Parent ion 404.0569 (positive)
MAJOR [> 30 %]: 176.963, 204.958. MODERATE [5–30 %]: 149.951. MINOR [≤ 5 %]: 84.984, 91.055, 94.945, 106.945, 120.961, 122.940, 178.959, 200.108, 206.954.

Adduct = [M+H]+
Candidate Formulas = C19H15Cl2N3O3 (+1.4 ppm), C15H13ClF3N5OS (+3.7 ppm), C18H14NO8P (+9.7 ppm); 219 CHNOPSFCl formulas within 10 ppm
Formula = C19H15Cl2N3O3
Groups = amide; benzene ring; aryl chloride
Smiles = c1cccc(COc2ccc(NC(=O)Cn3ncc(Cl)c(Cl)c3=O)cc2)c1
Instrument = Bruker timsTOF Pro 2
Collision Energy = stepped 20/40/60 eV
Ccs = 198.1
